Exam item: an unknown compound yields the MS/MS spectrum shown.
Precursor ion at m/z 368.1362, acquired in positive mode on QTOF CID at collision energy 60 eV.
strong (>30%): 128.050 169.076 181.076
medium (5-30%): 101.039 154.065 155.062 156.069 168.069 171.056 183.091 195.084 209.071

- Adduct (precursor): [M+H]+
- Composition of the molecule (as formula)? C18H17N5O4
- Proposed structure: Cc1c(C(=O)N2CCOC(C(=O)O)C2)nnn1-c1cccc2cccnc12
